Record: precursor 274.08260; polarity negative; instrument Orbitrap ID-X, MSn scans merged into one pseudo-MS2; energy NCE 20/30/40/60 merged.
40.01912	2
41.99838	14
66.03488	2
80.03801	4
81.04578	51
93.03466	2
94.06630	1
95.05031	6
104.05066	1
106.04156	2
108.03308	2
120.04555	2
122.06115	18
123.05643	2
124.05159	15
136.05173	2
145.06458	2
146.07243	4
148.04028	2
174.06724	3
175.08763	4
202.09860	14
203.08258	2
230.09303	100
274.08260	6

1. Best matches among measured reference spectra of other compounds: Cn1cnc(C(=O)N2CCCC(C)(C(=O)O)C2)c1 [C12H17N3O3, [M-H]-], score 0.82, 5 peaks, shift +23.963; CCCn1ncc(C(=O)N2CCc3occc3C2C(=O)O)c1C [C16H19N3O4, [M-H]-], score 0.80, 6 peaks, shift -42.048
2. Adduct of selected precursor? [M-H]-
3. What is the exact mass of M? 275.0906
4. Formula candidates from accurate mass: C8H14ClN7O2 (+0.5 ppm), C8H13F4N3O3 (+2.1 ppm), C13H13N3O4 (-2.7 ppm); 11 CHNOPSFCl formulas within 5 ppm
5. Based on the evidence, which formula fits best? C13H13N3O4
6. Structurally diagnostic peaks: 41.99838 = cyanate
7. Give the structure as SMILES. Cc1ncc(C(=O)N2CCc3occc3C2C(=O)O)[nH]1
